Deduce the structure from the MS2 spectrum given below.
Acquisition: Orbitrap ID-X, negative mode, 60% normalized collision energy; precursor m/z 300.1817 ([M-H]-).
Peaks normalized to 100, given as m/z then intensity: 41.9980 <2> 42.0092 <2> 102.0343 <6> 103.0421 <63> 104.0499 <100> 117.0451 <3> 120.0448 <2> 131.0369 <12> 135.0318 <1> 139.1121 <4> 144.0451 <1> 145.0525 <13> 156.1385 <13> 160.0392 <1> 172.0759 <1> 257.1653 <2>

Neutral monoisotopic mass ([M-H]-): 300.1817 + 1.0073 = 301.1890 Da
We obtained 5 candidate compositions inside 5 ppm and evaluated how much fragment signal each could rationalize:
C11H23F4N5 +0.1 ppm, 29%
C15H27NO5 +0.2 ppm, 9%
C16H23N5O -4.3 ppm, 98%
C16H28FNOS +4.7 ppm, 81%
In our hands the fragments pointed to C16H23N5O: -4.3 ppm, RDBE 8.
Assign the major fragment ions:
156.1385 C9H18NO-, loss of C7H4N4
139.1121 C9H15O-, loss of C7H7N5
104.0499 C7H6N-, loss of C9H16N4O
103.0421 C7H5N-, loss of C9H17N4O
102.0343 C7H4N-, loss of C9H18N4O
Putative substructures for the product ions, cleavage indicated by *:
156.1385 *NC(=O)CC(C)CC(C)(C)C
139.1121 *C(=O)CC(C)CC(C)(C)C
The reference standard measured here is 3,5,5-trimethyl-N-[2-(1H-tetraazol-5-yl)phenyl]hexanamide, C16H23N5O, CC(CC(=O)Nc1ccccc1-c1nn[nH]n1)CC(C)(C)C.
